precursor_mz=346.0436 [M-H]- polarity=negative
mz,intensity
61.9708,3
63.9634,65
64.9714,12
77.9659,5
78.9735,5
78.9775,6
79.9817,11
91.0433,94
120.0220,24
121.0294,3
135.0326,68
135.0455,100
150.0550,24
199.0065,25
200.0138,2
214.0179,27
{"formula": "C13H17NO6S2", "precursor_ion": "C13H16NO6S2-", "rdbe": "6", "smiles": "O=S(=O)(NCC1CCS(=O)(=O)C1)c1cccc(C(=O)OC)c1", "instrument": "Bruker timsTOF Pro 2", "collision_energy": "60 eV", "ccs": "180.4"}
